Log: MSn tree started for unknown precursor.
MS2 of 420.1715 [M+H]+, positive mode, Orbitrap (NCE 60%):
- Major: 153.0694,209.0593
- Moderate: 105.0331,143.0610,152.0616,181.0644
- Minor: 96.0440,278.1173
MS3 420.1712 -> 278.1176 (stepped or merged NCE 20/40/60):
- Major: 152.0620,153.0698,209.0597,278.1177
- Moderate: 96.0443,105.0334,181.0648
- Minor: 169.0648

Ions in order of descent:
C24H23FN3O3+ -(C6H7FN2O)-> C18H16NO2+
Question: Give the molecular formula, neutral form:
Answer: C24H22FN3O3
Question: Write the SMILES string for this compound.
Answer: CCc1ncnc(OC2CCN(C(=O)c3ccccc3C(=O)c3ccccc3)C2)c1F
